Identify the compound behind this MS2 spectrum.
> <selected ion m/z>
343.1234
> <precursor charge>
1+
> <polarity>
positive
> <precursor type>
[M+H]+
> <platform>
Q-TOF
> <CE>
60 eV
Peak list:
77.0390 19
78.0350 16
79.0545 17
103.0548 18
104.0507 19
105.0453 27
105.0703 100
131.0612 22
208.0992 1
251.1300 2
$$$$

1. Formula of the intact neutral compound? C17H18N4O2S
2. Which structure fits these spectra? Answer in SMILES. CCn1c(-c2ccccn2)nnc1S(=O)(=O)Cc1cccc(C)c1
